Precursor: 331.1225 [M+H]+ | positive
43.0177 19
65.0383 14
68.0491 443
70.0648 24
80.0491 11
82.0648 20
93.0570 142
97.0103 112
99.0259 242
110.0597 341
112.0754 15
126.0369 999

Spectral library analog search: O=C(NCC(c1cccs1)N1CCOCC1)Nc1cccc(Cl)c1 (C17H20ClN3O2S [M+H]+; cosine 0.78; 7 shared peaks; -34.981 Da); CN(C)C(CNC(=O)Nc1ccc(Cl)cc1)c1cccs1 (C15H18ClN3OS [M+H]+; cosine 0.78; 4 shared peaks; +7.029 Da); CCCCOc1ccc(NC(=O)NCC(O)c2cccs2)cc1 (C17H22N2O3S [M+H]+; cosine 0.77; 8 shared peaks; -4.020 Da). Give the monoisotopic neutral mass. 330.1150. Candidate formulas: C8H20ClFN8OS (-0.3 ppm), C16H18N4O2S (+0.5 ppm), C11H21F2N2O5P (-1.2 ppm); 31 CHNOPSFCl formulas within 5 ppm. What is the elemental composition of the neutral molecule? C16H18N4O2S. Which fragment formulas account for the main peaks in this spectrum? 126.0369 C6H8NS+, 110.0597 C6H8NO+, 99.0259 C5H7S+, 93.0570 C6H7N+, 68.0491 C4H6N+. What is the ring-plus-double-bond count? 10. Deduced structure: Cc1noc(C)c1CC(=O)NCC(c1cccs1)n1cccn1. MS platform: Orbitrap ID-X. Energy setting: NCE 60.
